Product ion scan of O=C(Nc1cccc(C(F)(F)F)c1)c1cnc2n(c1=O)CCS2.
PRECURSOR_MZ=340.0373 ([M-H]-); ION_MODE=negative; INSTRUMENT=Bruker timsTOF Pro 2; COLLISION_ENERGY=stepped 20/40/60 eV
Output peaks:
- 93.010	53 C4HN2O-
- 153.013	27
- 209.029	2
- 209.032	2
- 209.036	3 C12H5N2O2-
- 236.044	100 C11H5F3N3-
- 248.009	5 C11H4F2N3S-
- 296.048	32 C13H9F3N3S-
- 340.038	32 C14H9F3N3O2S-
CCS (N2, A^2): 177.6
